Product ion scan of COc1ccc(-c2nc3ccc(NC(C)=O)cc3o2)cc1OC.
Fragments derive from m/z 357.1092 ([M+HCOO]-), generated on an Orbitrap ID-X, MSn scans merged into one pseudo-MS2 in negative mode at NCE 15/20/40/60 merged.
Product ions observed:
mz,intensity
41.9984,6
44.9976,35
159.0199,7
238.0382,25
239.0460,2
251.0461,3
253.0617,3
254.0694,2
266.0332,100
281.0566,97
296.0801,24
311.1037,58
